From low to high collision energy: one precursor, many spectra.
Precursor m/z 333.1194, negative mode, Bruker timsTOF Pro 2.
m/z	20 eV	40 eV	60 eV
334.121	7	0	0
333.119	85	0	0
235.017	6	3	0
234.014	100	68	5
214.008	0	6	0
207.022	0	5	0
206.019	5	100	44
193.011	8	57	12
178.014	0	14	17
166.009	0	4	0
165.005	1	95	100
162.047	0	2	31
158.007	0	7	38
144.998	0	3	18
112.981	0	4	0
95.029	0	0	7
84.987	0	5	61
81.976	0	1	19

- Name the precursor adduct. [M-H]-
- Exercise: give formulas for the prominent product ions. 234.014 C10H5FN3OS-, 206.019 C9H5FN3S-, 162.047 C8H5FN3-, 84.987 C2HN2S-, 81.976 C3NS-
- Which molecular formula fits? C16H19FN4OS
- Structure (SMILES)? O=C(CSc1nnc(-c2ccccc2F)[nH]1)N1CCCCCC1
